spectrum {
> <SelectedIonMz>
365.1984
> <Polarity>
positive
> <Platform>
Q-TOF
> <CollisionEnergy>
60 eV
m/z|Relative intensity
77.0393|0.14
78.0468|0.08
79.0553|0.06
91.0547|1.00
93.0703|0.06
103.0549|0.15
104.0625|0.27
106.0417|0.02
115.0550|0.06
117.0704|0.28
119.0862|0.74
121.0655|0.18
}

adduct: [M+H]+
formula: C21H24N4O2
fragments: 121.0655 C8H9O+; 119.0862 C9H11+; 117.0704 C9H9+; 104.0625 C8H8+; 91.0547 C7H7+
smiles: CCc1ccc(Cn2nnc(C(=O)NCc3cccc(OC)c3)c2C)cc1
